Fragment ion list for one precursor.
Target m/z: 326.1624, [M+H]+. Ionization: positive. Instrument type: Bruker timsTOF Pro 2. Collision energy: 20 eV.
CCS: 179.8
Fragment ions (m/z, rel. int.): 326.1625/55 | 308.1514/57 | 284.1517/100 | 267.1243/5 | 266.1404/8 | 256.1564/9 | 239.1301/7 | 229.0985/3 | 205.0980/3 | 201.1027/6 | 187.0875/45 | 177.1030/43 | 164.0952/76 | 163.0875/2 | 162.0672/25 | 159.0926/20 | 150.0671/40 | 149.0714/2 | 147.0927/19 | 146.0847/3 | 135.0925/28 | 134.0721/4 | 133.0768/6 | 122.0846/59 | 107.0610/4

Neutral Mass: 325.1539
Formula: C17H19N5O2
Smiles: c1cc(C)cc(NCc2cc(-c3cnn(C)c3)no2)c1NC(C)=O
